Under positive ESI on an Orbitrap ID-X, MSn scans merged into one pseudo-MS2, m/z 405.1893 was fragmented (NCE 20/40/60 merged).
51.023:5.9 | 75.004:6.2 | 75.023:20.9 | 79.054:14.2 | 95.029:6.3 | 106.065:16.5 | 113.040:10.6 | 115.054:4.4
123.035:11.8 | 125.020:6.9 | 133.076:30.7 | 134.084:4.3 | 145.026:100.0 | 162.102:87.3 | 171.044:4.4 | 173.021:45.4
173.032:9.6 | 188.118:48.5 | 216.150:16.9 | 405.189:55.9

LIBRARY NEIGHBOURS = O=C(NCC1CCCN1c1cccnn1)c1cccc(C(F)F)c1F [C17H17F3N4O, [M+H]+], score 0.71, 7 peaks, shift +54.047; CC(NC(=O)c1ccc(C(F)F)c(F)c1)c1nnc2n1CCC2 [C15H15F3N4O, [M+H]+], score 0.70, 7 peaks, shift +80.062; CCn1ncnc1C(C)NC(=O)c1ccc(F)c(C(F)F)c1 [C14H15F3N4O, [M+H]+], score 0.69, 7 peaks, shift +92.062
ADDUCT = [M+H]+
FORMULA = C21H23F3N4O
SMILES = O=C(NC1CCN(c2cc3c(nn2)CCCC3)CC1)c1cccc(C(F)(F)F)c1
